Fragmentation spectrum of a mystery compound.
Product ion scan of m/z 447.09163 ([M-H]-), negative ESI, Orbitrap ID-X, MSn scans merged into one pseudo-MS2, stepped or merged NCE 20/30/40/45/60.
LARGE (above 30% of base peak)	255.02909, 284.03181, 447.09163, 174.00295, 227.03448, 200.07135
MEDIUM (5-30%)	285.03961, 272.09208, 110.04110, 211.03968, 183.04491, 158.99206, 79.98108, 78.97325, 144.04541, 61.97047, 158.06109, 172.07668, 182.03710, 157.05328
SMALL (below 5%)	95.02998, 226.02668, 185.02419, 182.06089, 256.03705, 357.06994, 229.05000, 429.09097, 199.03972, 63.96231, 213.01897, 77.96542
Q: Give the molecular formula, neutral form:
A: C21H20O11
Q: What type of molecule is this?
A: Flavonoid glycosides
Q: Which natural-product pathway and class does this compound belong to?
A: Shikimates and Phenylpropanoids / Flavonoids / Flavonols
Q: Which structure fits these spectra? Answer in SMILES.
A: O=c1c(OC2OC(CO)C(O)C(O)C2O)c(-c2ccc(O)cc2)oc2cc(O)cc(O)c12
Q: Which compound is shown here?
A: Astragalin
